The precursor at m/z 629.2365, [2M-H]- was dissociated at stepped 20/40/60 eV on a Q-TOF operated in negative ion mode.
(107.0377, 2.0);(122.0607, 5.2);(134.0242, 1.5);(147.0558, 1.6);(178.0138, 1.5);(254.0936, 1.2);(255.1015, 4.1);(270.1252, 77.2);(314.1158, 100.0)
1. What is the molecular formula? C16H17N3O4
2. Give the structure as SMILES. c1c(C2CC2C(=O)Nc2ccc(C(=O)O)c(OC)c2)cnn1C
